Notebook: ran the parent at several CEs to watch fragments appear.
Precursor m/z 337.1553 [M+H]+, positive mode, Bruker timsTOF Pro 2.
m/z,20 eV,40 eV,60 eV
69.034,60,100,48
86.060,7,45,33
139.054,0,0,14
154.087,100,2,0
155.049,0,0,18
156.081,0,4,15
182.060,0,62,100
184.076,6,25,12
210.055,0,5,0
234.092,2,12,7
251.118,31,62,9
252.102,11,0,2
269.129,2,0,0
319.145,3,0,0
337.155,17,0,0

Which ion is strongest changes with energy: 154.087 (C8H12NO2+) at the low end, 182.060 (C12H8NO+) at the high end.
Fragments	252.102 C16H14NO2+, 251.118 C16H15N2O+, 234.092 C16H12NO+, 184.076 C12H10NO+, 182.060 C12H8NO+, 156.081 C11H10N+, 154.087 C8H12NO2+, 139.054 C11H7+
Formula	C20H20N2O3
Smiles	C1(C(=O)NCCCC(=O)Nc2ccc3c(c2)oc2ccccc23)CC1
